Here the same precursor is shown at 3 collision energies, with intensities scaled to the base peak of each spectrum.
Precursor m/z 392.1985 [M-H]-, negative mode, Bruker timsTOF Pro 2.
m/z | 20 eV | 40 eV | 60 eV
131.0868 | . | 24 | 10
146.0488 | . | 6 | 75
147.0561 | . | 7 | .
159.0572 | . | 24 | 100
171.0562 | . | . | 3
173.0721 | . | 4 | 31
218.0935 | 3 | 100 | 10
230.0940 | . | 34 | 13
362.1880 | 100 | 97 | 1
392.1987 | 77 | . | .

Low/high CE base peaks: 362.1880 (C22H24N3O2-) / 159.0572 (C9H7N2O-).
From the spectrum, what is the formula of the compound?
C23H27N3O3
Proposed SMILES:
O=C(CCCc1ccc2[nH]c(=O)[nH]c2c1)N1CCCC(CO)(c2ccccc2)C1
